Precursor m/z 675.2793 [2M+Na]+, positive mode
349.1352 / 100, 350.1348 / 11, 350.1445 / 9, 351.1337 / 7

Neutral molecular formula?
C16H23FN2O2S
Which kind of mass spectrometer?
Bruker timsTOF Pro 2
CE:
20/40/60 eV combined
CCS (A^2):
278.1
